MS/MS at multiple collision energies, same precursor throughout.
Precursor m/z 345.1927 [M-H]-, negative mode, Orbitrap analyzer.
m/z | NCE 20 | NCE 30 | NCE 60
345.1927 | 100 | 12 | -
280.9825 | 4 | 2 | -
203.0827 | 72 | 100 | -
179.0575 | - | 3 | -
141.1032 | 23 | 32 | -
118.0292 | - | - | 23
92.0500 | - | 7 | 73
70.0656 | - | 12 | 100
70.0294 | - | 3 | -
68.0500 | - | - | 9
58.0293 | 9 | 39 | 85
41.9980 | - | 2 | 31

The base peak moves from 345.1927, C18H25N4O3-, at the lowest energy to 70.0656, C4H8N-, at the highest.
Fragments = 203.0827 C11H11N2O2-, 141.1032 C7H13N2O-, 118.0292 C7H4NO-, 92.0500 C6H6N-, 70.0656 C4H8N-, 58.0293 C2H4NO-, 41.9980 CNO-
Formula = C18H26N4O3
Smiles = CC(=O)N1CCCN(C(=O)Nc2ccc(C(=O)NC(C)C)cc2)CC1
